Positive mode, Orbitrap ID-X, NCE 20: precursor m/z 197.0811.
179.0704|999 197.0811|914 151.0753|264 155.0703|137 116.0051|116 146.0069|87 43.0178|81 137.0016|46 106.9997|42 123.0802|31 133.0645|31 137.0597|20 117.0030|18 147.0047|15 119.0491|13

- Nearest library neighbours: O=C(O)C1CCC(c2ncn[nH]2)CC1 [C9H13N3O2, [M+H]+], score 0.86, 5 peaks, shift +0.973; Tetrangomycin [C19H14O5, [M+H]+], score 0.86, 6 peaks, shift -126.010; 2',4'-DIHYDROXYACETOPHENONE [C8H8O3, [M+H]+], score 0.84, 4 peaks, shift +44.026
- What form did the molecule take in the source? [M+H]+
- So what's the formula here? C10H12O4
- Ion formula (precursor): C10H13O4+
- Unsaturation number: 5
- What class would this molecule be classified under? Organooxygen compounds / Carbonyl compounds
- Origin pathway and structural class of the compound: Polyketides / Phloroglucinols
- Structure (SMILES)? COc1cc(O)c(C(C)=O)c(OC)c1
- What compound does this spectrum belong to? Xanthoxylin
- Occurrence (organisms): Croton nepetifolius, Sebastiania schottiana, Zanthoxylum piasezkii, Plagiochila fasciculata, among others
